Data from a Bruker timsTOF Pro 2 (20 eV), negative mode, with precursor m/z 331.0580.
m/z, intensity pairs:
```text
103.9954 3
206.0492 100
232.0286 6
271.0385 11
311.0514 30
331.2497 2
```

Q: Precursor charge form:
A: [M-H]-
Q: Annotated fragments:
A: 311.0514 C13H10ClF2N4O-, 271.0385 C13H8ClN4O-, 232.0286 C11H7ClN3O-, 206.0492 C10H9ClN3-
Q: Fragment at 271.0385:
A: C13H8ClN4O-
Q: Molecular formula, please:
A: C13H12ClF3N4O
Q: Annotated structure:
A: Cc1cn(-c2ccc(Cl)cc2)nc1NC(=O)NCC(F)(F)F
